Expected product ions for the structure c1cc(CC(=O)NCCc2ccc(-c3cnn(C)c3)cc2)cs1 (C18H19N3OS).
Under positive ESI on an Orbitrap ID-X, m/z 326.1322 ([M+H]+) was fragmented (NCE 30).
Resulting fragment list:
97.0105:8[C5H5S+] 185.1072:100[C12H13N2+] 202.1337:20[C12H16N3+] 326.1318:23[C18H20N3OS+]
